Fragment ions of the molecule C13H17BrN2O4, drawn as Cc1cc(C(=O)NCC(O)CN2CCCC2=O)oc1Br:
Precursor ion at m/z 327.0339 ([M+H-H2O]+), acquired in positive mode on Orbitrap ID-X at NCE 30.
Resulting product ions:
70.0649:76[C4H8N+] 96.0803:121[C6H10N+] 98.0596:572[C5H8NO+] 124.0753:999[C7H10NO+] 186.9385:718[C6H4BrO2+] 241.9804:158[C9H9BrNO2+]
